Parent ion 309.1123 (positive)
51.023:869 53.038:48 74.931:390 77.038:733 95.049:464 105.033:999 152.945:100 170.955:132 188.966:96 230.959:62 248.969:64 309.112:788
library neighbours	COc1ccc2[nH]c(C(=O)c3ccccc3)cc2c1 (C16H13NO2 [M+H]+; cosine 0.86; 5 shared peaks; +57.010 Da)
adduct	[M+H]+
formula	C19H16O4
fragments	105.033 C7H5O+, 95.049 C6H7O+, 77.038 C6H5+
name	6-ethyl-4-methyl-2-oxo-2H-chromen-7-yl benzoate
smiles	c12cc(CC)c(OC(=O)c3ccccc3)cc1oc(=O)cc2C
instrument	Orbitrap ID-X, MSn scans merged into one pseudo-MS2
collision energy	stepped or merged NCE 20/30/40/60
